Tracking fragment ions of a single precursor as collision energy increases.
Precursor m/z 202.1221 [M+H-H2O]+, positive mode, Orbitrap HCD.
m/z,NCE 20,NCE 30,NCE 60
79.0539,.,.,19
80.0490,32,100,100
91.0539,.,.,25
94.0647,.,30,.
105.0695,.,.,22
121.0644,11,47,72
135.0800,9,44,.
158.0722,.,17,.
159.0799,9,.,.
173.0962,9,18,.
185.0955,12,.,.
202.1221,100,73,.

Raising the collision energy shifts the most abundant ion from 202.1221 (C13H16NO+) to 80.0490 (C5H6N+).
fragments	185.0955 C13H13O+; 173.0962 C12H13O+; 158.0722 C11H10O+; 135.0800 C9H11O+; 121.0644 C8H9O+; 105.0695 C8H9+; 94.0647 C6H8N+; 91.0539 C7H7+
formula	C13H17NO2
smiles	COc1ccc(C(=O)C2CCNCC2)cc1
